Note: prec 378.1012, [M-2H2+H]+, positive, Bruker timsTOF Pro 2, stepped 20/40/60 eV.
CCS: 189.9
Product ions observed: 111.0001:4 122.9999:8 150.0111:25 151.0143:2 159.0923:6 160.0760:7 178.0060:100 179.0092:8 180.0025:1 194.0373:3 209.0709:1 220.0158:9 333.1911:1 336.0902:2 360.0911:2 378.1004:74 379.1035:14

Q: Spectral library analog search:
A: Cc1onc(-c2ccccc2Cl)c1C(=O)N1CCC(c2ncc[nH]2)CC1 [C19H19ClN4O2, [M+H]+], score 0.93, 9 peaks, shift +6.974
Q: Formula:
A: C21H20ClN3O2
Q: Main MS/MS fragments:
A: 220.0158 C11H7ClNO2+; 178.0060 C9H5ClNO+; 160.0760 C10H10NO+; 159.0923 C10H11N2+; 150.0111 C8H5ClN+
Q: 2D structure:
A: Cc1onc(-c2ccccc2Cl)c1C(=O)NC1CCN(c2ccccc2)C1
